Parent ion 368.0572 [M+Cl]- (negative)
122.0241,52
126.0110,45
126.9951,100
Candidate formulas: C16H16ClN3O3 (-0.7 ppm), C13H19NO7S (-1.3 ppm), C9H15F4N5O2S (-1.4 ppm), C11H25Cl2N3S2 (+3.3 ppm), C12H17FN3O5P (-3.6 ppm); 33 CHNOPSFCl formulas within 5 ppm. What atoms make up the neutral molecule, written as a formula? C16H16ClN3O3. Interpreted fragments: 126.9951 C6H4ClO-. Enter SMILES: C(=O)(NCCNC(=O)COc1ccccc1Cl)c1cccnc1. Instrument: Orbitrap ID-X. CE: 60% (normalized).
